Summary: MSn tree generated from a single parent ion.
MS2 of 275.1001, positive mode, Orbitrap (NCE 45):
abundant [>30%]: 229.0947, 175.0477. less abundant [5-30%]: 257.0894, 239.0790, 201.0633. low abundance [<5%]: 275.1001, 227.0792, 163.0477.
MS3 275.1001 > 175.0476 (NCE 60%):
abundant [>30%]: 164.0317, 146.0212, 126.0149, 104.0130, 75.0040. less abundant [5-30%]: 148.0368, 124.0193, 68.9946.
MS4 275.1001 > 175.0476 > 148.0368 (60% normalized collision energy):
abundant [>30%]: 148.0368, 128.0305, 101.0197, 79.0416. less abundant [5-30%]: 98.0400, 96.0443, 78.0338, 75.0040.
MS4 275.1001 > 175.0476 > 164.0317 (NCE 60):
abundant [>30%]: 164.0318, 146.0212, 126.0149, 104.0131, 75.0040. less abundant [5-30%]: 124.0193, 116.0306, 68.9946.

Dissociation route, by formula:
C12H14F3N2O2+ -(C5H8O2)-> C7H6F3N2+ -(CHN)-> C6H5F3N+
Adduct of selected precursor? [M+H]+. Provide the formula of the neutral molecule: C12H13F3N2O2. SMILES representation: O=C(O)C1CCN(c2ccc(C(F)(F)F)cn2)CC1.
